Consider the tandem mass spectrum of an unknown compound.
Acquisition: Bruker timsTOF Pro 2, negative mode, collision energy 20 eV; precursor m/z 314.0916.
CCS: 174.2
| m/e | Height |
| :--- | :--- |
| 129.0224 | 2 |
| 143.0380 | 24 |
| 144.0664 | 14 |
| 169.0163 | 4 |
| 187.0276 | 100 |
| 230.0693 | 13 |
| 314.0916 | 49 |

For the [M-H]- case the neutral comes to 314.0916 + 1.0073 = 315.0989 Da.
10 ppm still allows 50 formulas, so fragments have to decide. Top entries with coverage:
C10H21NO8S +0.3 ppm, 100%
C13H18ClN3O4 +0.9 ppm, 100%
C12H18N3O5P +1.5 ppm, 100%
C11H14FN5O5 +3.1 ppm, 100%
C14H13N5O4 +6.7 ppm, 100%
Same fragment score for C13H18ClN3O4 and C14H13N5O4; reported formula C13H18ClN3O4 (error +0.9 ppm, RDBE 6).
Formulas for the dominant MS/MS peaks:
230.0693 C9H13ClN3O2-, loss of C4H4O2
169.0163 C7H6ClN2O-, loss of C6H11NO3
144.0664 C6H10NO3-, loss of C7H7ClN2O
143.0380 C6H8ClN2-, loss of C7H9NO4
Each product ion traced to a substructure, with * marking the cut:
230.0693 *OCCN(*)C(=O)Cn1nc(C)c(Cl)c1C
169.0163 *C(=O)Cn1nc(C)c(Cl)c1C
144.0664 *N1CCOC(CC(=O)O)C1
143.0380 *Cn1nc(C)c(Cl)c1C
Record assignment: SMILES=Cc1nn(CC(=O)N2CCOC(CC(=O)O)C2)c(C)c1Cl; formula=C13H18ClN3O4
